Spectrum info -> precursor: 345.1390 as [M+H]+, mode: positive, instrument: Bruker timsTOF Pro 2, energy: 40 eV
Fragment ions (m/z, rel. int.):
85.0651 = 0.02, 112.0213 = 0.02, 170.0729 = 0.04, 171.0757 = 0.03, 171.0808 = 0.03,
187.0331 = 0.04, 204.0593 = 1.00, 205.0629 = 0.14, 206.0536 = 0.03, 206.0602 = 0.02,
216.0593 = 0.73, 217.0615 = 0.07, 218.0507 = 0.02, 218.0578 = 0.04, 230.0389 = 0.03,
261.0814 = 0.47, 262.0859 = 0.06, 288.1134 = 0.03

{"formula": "C17H20N4O2S", "groups": "amide, pyridine", "smiles": "CCC(C)C(=O)NCC(=O)Nc1ccnc(Sc2ccccn2)c1", "name": "2-methyl-N-({[2-(pyridin-2-ylsulfanyl)pyridin-4-yl]carbamoyl}methyl)butanamide"}
